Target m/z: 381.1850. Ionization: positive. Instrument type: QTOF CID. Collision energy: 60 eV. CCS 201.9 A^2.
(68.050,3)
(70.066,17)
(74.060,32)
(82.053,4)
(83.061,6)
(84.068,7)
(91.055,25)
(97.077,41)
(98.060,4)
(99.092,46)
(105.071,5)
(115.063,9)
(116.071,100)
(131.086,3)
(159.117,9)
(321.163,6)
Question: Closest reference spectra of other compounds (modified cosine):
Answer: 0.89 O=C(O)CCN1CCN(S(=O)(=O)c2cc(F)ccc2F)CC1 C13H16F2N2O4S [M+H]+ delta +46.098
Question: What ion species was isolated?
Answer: [M+H]+
Question: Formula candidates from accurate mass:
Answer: C19H28N2O4S (+2.0 ppm), C17H31ClFN2O2P (-4.9 ppm), C11H27ClF2N6O4 (+7.1 ppm), C16H30ClFN4OS (-9.4 ppm); 79 CHNOPSFCl formulas within 10 ppm
Question: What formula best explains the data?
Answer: C19H28N2O4S
Question: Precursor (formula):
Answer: C19H29N2O4S+
Question: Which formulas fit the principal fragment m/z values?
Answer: 116.071 C5H10NO2+; 99.092 C5H11N2+; 97.077 C5H9N2+
Question: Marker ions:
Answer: 91.055 = benzyl/tropylium
Question: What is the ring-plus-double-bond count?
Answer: 7
Question: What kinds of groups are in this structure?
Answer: carboxylic acid; tertiary amine; sulfonamide; benzene ring; piperazine
Question: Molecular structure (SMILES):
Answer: O=S(=O)(c1ccc(C2CCCCC2)cc1)N1CCN(CCC(=O)O)CC1
